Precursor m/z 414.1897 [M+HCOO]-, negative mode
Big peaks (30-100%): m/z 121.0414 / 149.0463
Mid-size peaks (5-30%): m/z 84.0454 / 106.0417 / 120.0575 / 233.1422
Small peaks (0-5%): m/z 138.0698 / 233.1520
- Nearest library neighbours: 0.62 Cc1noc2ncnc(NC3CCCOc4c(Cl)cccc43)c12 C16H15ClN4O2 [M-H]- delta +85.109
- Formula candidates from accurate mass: C18H23N7O2 (+0.5 ppm), C17H28ClN5O2 (-4.5 ppm), C12H25F2N7O4 (-5.7 ppm), C20H29F2NOS (-6.2 ppm); 49 CHNOPSFCl formulas within 10 ppm
- Elemental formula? C18H23N7O2
- Fragment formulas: 233.1422 C12H17N4O-; 149.0463 C6H5N4O-; 121.0414 C6H5N2O-; 120.0575 C6H6N3-; 106.0417 C5H4N3-
- Moieties: amide; imidazole; pyrazole
- Compound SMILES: C1CCCC(c2noc(-c3cnn(C)c3)n2)N(C(=O)CCc2c[nH]cn2)C1
- Instrument: Bruker timsTOF Pro 2
- Which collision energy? 60 eV
- CCS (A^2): 197.7
